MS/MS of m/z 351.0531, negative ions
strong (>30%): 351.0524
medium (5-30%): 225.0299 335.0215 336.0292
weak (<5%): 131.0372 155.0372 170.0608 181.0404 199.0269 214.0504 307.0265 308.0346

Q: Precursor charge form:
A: [M-H]-
Q: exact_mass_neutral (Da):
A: 352.0615
Q: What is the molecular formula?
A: C19H13ClN2O3
Q: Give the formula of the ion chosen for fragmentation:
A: C19H12ClN2O3-
Q: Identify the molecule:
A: Antifungal agent 1
Q: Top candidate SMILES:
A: Cn1c2c(c3cc(O)ccc31)C(=O)C(Nc1ccc(Cl)cc1)=CC2=O
Q: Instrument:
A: Orbitrap ID-X, MSn scans merged into one pseudo-MS2
Q: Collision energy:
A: stepped or merged NCE 20/40/45/60
